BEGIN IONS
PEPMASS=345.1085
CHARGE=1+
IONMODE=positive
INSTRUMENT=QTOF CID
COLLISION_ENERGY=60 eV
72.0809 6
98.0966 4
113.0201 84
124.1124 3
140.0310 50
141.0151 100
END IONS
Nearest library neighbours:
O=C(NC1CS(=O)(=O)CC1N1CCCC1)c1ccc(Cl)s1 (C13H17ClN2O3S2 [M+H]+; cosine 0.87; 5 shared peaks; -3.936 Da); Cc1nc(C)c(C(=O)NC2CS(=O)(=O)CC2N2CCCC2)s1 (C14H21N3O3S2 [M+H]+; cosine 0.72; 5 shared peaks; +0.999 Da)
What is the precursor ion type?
[M+H]+
Which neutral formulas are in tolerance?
C8H18F2N8OS2 (-0.2 ppm), C10H22ClN4O5P (-1.2 ppm), C15H18F2N2O3S (+1.8 ppm), C13H22ClFO7 (-7.5 ppm), C15H15F3N2O4 (+8.2 ppm); 93 CHNOPSFCl formulas within 10 ppm
Which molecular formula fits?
C15H18F2N2O3S
Which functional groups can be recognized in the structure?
amide; sulfone; tertiary amine; benzene ring; pyrrolidine; aryl fluoride
Give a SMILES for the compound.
O=C(NC1CS(=O)(=O)CC1N1CCCC1)c1ccc(F)c(F)c1
